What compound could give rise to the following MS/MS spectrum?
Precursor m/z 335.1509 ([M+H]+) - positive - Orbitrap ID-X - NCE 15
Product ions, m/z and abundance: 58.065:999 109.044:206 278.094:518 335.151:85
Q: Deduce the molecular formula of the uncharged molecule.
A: C16H19FN4O3
Q: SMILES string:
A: Cn1c(C(C)(C)N)nc(C(=O)NCc2ccc(F)cc2)c(O)c1=O
